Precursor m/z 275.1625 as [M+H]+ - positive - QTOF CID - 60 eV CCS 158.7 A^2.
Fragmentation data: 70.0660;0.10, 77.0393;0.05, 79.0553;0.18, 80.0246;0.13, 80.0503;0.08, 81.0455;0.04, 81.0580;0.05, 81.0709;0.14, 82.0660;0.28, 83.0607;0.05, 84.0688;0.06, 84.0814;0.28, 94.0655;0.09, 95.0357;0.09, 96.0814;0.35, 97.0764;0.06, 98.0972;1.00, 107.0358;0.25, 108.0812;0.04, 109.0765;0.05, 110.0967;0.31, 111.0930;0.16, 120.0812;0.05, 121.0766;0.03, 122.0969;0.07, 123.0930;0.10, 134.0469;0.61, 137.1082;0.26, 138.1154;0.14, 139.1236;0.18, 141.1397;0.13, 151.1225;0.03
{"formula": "C13H18N6O", "name": "1-(2-{octahydro-1H-pyrido[1,2-a]pyrazin-2-yl}-2-oxoethyl)-1H-1,2,4-triazole-3-carbonitrile", "smiles": "N#Cc1ncn(CC(=O)N2CCN3CCCCC3C2)n1"}
